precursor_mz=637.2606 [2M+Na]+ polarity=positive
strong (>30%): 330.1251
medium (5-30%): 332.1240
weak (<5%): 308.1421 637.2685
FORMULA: C15H21N3O2S
INSTRUMENT: Bruker timsTOF Pro 2
COLLISION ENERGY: 20 eV
CCS: 244.0
